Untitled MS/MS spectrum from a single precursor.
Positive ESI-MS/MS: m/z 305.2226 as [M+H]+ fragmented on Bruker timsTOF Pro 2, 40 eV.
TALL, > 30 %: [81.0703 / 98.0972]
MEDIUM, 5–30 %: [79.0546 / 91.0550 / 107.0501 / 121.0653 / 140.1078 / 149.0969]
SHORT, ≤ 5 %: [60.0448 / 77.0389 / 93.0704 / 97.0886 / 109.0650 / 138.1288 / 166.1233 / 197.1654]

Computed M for [M+H]+: 305.2226 - 1.0073 = 304.2153
Of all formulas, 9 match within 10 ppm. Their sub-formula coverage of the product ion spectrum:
C18H28N2O2 +0.8 ppm, 100%
C15H29FN2O3 -3.0 ppm, 71%
C11H25FN8O +5.9 ppm, 81%
C14H24N8 +9.6 ppm, 73%
Going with C18H28N2O2 here - most fragments fit it, +0.8 ppm off, RDBE 6.
Product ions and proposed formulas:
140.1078 C8H14NO+, loss of C10H15NO
121.0653 C8H9O+, loss of C10H20N2O
98.0972 C6H12N+, loss of C12H17NO2
81.0703 C6H9+, loss of C12H20N2O2
79.0546 C6H7+, loss of C12H22N2O2
Compound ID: N-(4-{[1-(2-methylphenoxy)propan-2-yl]amino}cyclohexyl)acetamide; molecular formula C18H28N2O2; SMILES CC(=O)NC1CCC(NC(C)COc2ccccc2C)CC1
